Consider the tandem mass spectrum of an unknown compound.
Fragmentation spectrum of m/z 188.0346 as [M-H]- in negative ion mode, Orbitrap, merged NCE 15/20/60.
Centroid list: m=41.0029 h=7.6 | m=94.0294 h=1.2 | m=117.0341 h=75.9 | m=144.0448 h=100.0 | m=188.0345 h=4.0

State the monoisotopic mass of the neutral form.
189.0426
Q: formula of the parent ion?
C10H6NO3-
Which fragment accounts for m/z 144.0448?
C9H6NO-
What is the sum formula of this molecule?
C10H7NO3
Translate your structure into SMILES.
O=C(O)c1ocnc1-c1ccccc1
What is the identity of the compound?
4-Phenyloxazole-5-carboxylic acid
